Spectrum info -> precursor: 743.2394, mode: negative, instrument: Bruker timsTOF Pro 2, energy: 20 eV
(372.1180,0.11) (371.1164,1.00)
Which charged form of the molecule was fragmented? [2M-H]-. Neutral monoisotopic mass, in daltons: 372.1241. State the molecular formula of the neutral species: C20H21ClN2O3.
